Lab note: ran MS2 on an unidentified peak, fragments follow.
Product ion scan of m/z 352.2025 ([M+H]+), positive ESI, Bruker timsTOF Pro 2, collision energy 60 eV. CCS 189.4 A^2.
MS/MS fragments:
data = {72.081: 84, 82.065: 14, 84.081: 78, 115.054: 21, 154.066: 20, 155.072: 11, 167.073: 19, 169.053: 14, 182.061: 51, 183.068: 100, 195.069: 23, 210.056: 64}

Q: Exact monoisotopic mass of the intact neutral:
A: 351.1947
Q: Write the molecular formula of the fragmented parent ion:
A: C21H26N3O2+
Q: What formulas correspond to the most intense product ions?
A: 210.056 C13H8NO2+, 183.068 C12H9NO+, 182.061 C12H8NO+, 84.081 C5H10N+, 72.081 C4H10N+
Q: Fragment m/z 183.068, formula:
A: C12H9NO+
Q: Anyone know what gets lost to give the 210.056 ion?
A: C8H18N2
Q: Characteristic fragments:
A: 84.081 = tetrahydropyridinium (piperidine type)
Q: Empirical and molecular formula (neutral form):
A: C21H25N3O2
Q: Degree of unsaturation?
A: 11
Q: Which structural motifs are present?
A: methoxy, secondary amine, tertiary amine, benzene ring, piperidine
Q: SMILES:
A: COc1ccc2ccccc2c1-c1cc(CN(C)C2CCNCC2)on1
Q: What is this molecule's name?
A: N-{[3-(2-methoxynaphthalen-1-yl)-1,2-oxazol-5-yl]methyl}-N-methylpiperidin-4-amine
